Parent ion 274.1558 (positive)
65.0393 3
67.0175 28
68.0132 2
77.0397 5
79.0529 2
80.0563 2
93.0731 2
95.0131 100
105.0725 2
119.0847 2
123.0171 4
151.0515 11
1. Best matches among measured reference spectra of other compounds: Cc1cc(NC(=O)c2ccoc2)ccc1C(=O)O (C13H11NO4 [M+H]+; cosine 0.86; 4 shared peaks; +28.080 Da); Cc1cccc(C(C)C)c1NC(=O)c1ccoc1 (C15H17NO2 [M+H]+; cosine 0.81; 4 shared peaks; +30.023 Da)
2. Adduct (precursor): [M+H]+
3. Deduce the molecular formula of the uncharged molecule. C15H19N3O2
4. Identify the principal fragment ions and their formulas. 151.0515 C7H7N2O2+, 123.0171 C5H3N2O2+, 77.0397 C6H5+
5. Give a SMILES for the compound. CCn1nc(C(=O)N2CC3CC=CCC3C2)ccc1=O
6. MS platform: Bruker timsTOF Pro 2
7. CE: 60 eV
8. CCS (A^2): 164.8
